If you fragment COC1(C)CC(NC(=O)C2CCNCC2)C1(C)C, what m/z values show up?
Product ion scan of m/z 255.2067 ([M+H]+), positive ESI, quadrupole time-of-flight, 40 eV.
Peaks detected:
67.0554 3 C5H7+
77.0398 4 C6H5+
84.0818 71 C5H10N+
93.0583 2 C6H7N+
93.0709 7 C7H9+
94.0663 26 C6H8N+
95.0865 46 C7H11+
112.0765 100 C6H10NO+
127.1126 5 C8H15O+
